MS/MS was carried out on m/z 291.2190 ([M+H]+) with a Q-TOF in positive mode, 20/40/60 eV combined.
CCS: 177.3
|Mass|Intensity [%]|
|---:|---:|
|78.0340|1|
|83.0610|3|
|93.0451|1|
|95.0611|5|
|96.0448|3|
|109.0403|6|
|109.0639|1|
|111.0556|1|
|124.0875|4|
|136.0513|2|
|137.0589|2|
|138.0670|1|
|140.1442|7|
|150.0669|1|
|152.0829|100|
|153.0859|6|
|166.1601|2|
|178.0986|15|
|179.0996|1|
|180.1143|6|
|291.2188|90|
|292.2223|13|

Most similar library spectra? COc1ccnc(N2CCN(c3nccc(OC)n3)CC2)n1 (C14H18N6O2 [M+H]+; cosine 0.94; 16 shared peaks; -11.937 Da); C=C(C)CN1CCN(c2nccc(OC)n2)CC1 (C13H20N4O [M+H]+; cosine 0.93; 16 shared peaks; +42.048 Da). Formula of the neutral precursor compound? C16H26N4O. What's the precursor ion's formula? C16H27N4O+. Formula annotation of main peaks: 180.1143 C9H14N3O+, 178.0986 C9H12N3O+, 152.0829 C7H10N3O+, 140.1442 C9H18N+, 124.0875 C6H10N3+, 109.0403 C5H5N2O+, 95.0611 C5H7N2+. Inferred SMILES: COc1ccnc(N2CCN(CCC3CCCC3)CC2)n1.
